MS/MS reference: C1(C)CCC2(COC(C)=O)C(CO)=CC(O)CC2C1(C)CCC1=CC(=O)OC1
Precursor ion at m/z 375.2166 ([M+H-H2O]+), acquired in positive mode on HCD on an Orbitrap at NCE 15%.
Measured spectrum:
strong (>30%): 297.185 [C20H25O2+] 315.195 [C20H27O3+]
medium (5-30%): 269.189 [C19H25O+]
weak (<5%): 131.085 [C10H11+] 145.100 [C11H13+] 205.122 [C13H17O2+] 207.138 [C13H19O2+] 251.179 [C19H23+] 279.174 [C20H23O+]
